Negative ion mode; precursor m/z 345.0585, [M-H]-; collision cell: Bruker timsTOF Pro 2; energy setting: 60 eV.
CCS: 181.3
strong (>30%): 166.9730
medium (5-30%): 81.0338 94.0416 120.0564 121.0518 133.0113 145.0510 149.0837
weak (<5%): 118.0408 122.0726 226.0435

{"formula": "C16H15ClN4OS", "smiles": "O=C(c1sc2ccccc2c1Cl)N1CCCC(c2nnc[nH]2)C1", "name": "1-(3-chloro-1-benzothiophene-2-carbonyl)-3-(4H-1,2,4-triazol-3-yl)piperidine"}
